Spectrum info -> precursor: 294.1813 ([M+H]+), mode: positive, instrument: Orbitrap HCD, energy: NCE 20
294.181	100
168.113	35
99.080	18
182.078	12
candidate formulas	C15H23N3O3 (+0.3 ppm), C13H25F2N3S (+1.0 ppm), C8H23N9OS (-2.1 ppm), C10H24ClN7O (+3.2 ppm), C9H24N7O2P (+3.8 ppm); 6 CHNOPSFCl formulas within 5 ppm
formula	C15H23N3O3
smiles	CC1CC(C)C(C(=O)Nc2cc(C3CCCOC3)[nH]n2)O1
